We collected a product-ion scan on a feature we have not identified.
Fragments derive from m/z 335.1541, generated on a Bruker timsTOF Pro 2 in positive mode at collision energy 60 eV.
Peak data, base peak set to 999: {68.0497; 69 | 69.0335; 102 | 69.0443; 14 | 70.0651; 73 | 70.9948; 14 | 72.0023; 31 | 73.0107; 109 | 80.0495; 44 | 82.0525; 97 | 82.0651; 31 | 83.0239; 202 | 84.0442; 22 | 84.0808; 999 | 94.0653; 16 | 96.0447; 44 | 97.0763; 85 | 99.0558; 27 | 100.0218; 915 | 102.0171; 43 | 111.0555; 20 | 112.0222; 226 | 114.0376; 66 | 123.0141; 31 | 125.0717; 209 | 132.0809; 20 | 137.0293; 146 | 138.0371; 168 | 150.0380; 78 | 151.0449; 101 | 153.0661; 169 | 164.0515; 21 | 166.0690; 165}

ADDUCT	[M+H]+
NEUTRAL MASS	334.1463
FRAGMENTS	112.0222 C5H6NS+; 100.0218 C4H6NS+; 84.0808 C5H10N+
FORMULA	C16H22N4O2S
SMILES	C(CC(=O)N1CCCCC1c1nc(C)cs1)Cc1nc(C)no1
